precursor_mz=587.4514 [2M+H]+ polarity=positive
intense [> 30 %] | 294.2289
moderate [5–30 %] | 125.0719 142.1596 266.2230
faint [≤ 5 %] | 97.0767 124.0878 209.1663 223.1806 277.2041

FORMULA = C15H27N5O
SMILES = NCCCn1cc(C(=O)NCCCC2CCCCC2)nn1
INSTRUMENT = Bruker timsTOF Pro 2
COLLISION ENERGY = 20/40/60 eV combined
CCS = 252.5
